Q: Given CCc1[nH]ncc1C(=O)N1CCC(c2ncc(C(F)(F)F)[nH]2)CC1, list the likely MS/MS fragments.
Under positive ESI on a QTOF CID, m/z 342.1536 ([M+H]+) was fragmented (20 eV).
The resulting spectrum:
# > 30 %
123.0560 / 220.1064
# 5–30 %
246.0859 / 342.1540
